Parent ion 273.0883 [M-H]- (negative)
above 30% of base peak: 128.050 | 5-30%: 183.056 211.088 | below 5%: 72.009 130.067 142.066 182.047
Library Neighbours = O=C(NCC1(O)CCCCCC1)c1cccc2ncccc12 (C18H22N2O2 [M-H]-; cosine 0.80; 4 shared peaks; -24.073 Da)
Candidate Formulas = C14H14N2O4 (+0.8 ppm), C9H14F4N2O3 (+5.6 ppm), C8H16F2N2O6 (-7.5 ppm), C13H17F2O2P (+7.9 ppm), C8H19ClN2O6 (+8.8 ppm); 33 CHNOPSFCl formulas within 10 ppm
Formula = C14H14N2O4
Fragments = 211.088 C13H11N2O-; 183.056 C11H7N2O-; 128.050 C9H6N-
Smiles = CC(O)C(NC(=O)c1cccc2cccnc12)C(=O)O
Instrument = Bruker timsTOF Pro 2
Collision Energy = 40 eV
Ccs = 166.7
